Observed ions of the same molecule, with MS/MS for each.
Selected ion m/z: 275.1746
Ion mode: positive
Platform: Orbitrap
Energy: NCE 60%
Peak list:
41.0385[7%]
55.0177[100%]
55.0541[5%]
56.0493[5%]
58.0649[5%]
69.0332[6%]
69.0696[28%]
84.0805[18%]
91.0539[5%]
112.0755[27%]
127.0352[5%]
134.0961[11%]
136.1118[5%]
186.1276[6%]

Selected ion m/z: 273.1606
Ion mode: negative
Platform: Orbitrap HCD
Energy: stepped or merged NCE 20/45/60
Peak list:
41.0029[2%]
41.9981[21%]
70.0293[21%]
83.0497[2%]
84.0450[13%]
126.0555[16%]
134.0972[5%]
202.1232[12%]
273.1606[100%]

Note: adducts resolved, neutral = 274.1673 from 275.1746 as [M+H]+, 274.1679 from 273.1606 as [M-H]-.
Q: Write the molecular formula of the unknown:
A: C16H22N2O2
Q: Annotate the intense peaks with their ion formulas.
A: from the [M-H]- precursor, 202.1232 C13H16NO-, 126.0555 C6H8NO2-, 84.0450 C4H6NO-, 70.0293 C3H4NO-, 41.9981 CNO-
Q: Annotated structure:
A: CCc1cc(NC(=O)C2(C)CCC(=O)NC2)ccc1C
